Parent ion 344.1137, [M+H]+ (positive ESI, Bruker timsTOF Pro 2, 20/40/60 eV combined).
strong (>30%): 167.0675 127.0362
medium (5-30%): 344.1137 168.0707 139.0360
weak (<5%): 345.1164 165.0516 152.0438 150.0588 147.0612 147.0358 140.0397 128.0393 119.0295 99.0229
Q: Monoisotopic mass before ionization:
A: 343.1054
Q: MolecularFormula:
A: C16H19F2NO3S
Q: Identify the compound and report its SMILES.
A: CC1C(NC(=O)C2(c3ccc(F)cc3F)CCC2)CCS1(=O)=O
